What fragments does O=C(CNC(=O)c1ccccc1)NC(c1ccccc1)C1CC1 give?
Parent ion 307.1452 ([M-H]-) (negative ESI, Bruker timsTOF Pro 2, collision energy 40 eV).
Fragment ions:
mass:77.0401 | RelativeIntensity:0.70 | label:C6H5-; mass:116.0510 | RelativeIntensity:1.00 | label:C8H6N-; mass:132.0448 | RelativeIntensity:0.11 | label:C8H6NO-;
mass:134.0627 | RelativeIntensity:0.35 | label:C8H8NO-; mass:158.0489 | RelativeIntensity:0.08 | label:C9H6N2O-; mass:159.0586 | RelativeIntensity:0.09;
mass:160.0387 | RelativeIntensity:0.48 | label:C9H6NO2-; mass:204.1024 | RelativeIntensity:0.08
